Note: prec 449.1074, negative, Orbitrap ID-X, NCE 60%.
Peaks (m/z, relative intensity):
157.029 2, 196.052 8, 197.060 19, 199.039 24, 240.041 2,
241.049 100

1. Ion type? [M+HCOO]-
2. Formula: C20H20O9
3. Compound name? MMGP
4. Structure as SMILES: OCC1OC(Oc2cc(O)cc(-c3cc4ccc(O)cc4o3)c2)C(O)C(O)C1O
